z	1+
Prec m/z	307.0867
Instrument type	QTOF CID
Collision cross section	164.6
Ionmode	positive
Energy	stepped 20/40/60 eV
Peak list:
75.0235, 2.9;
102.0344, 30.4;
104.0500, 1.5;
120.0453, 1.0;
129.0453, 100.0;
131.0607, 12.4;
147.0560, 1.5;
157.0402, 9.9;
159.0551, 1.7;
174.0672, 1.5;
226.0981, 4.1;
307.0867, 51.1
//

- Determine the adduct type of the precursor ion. [M+H]+
- What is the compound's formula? C13H14N4O3S
- Calculated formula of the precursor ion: C13H15N4O3S+
- Compound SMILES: C1(S(N)(=O)=O)CCN(C(=O)c2cnc3ccccc3n2)C1
